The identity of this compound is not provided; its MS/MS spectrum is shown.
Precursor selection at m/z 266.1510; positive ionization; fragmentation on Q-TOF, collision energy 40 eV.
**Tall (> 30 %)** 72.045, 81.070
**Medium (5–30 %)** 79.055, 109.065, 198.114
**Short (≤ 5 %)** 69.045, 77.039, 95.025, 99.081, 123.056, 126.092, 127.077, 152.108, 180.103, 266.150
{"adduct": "[M+H]+", "formula": "C13H19N3O3", "smiles": "O=C(CCn1ccnc1)NC1CCC(C(=O)O)CC1"}
